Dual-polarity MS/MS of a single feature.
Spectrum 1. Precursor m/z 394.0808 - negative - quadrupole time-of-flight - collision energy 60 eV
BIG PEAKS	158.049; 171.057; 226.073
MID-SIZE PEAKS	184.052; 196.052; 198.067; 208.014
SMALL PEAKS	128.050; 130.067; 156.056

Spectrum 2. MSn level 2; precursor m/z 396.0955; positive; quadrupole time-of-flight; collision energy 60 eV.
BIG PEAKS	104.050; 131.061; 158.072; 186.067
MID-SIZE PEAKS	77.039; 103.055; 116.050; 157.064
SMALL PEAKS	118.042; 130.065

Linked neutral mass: 395.0881 from 394.0808 as [M-H]-, 395.0882 from 396.0955 as [M+H]+
1. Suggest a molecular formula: C19H17N5OS2
2. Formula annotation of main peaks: from the [M-H]- precursor, 208.014 C9H8N2S2-, 184.052 C10H6N3O-, 171.057 C10H7N2O-, 156.056 C9H6N3-
3. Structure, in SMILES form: Cc1ccc(-c2nc(NC(=O)c3ccc(Cc4nnc[nH]4)cc3)sc2C)s1
